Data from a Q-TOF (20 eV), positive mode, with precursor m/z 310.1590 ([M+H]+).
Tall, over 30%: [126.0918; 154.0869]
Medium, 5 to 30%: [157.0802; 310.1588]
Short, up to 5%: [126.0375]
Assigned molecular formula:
C15H23N3O2S
Fragmentation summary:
157.0802 C7H13N2S+, 154.0869 C8H12NO2+, 126.0918 C7H12NO+
Structure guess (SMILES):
c1(CCN(C)C(=O)C(CC)N2CCCC2=O)ncc(C)s1
